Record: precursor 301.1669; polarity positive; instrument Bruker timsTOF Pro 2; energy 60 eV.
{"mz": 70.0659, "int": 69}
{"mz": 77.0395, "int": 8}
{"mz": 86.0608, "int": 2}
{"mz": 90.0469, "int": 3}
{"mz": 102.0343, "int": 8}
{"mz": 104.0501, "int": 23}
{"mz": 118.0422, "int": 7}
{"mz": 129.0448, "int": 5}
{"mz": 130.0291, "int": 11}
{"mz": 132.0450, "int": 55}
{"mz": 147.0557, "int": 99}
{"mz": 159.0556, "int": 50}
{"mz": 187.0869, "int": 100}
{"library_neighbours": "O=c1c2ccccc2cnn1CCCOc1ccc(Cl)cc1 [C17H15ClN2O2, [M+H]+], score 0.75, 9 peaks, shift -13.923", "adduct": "[M+H]+", "candidate_formulas": "C16H20N4O2 (+3.3 ppm), C11H26FN2O4P (-6.0 ppm), C9H17FN10O (+8.5 ppm), C13H26F2O3S (+8.5 ppm); 24 CHNOPSFCl formulas within 10 ppm", "formula": "C16H20N4O2", "precursor_ion": "C16H21N4O2+", "fragments": "187.0869 C11H11N2O+, 159.0556 C9H7N2O+, 147.0557 C8H7N2O+, 130.0291 C8H4NO+, 70.0659 C4H8N+", "diagnostic_ions": "77.0395 = phenyl; 70.0659 = pyrrolinium (proline/pyrrolidine immonium)", "smiles": "O=C(NC(C)Cn1ncc2ccccc2c1=O)C1CCCN1"}
